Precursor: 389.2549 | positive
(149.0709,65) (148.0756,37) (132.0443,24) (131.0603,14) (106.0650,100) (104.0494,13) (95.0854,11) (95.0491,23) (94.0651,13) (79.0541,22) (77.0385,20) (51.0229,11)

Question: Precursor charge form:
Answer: [M+H]+
Question: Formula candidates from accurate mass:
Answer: C21H32N4O3 (+0.5 ppm), C19H34F2N4S (+1.0 ppm), C20H36O7 (+3.9 ppm); 20 CHNOPSFCl formulas within 5 ppm
Question: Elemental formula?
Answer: C21H32N4O3
Question: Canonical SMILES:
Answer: CC(=O)Nc1cccc(CNC(=O)NCC2(N3CCOCC3)CCCCC2)c1
Question: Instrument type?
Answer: Orbitrap ID-X, MSn scans merged into one pseudo-MS2
Question: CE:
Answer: merged NCE 20/30/40/60
